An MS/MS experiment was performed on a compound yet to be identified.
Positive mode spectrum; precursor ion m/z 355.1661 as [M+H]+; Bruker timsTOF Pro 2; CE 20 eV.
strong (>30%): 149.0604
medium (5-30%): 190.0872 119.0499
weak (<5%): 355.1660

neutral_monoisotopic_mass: 354.1580. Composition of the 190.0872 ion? C11H12NO2+. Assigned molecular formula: C20H22N2O4. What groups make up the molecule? amide; benzene ring. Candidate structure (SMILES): c1(C(=O)NCCC(=O)NCc2ccc3c(c2)OCCO3)ccccc1C.
